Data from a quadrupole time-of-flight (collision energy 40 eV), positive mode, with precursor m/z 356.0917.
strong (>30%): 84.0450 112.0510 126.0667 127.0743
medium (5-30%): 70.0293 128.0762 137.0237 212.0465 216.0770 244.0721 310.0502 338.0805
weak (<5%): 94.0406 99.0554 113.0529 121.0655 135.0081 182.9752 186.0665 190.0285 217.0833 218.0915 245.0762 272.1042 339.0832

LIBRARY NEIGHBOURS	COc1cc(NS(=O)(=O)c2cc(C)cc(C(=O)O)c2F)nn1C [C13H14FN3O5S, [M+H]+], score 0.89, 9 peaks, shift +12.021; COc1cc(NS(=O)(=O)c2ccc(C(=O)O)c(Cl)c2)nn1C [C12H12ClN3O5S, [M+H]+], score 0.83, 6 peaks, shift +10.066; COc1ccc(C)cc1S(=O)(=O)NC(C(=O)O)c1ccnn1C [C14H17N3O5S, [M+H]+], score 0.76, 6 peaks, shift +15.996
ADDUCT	[M+H]+
FORMULA	C14H17N3O6S
FRAGMENTS	338.0805 C14H16N3O5S+; 310.0502 C12H12N3O5S+; 137.0237 C7H5O3+; 126.0667 C5H8N3O+; 112.0510 C4H6N3O+
RDBE	8
SMILES	O=C(O)c1cc(S(=O)(=O)Nc2cc(OC)n(C)n2)ccc1OCC
